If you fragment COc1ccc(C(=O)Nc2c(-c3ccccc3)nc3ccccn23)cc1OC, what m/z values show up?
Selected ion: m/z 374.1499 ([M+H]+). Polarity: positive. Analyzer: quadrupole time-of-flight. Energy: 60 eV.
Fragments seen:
77.039:74 79.042:64 79.054:27 94.041:36 109.065:26 121.029:26 122.036:49 131.061:28 137.060:69 149.024:31 165.055:100 209.095:44
Ion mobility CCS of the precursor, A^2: 195.4
